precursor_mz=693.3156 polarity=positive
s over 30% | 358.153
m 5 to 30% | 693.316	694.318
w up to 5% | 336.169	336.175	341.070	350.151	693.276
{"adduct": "[2M+Na]+", "formula": "C20H21N3O2", "precursor_ion": "C40H42N6NaO4+", "instrument": "Bruker timsTOF Pro 2", "collision_energy": "20 eV", "ccs": "256.9"}
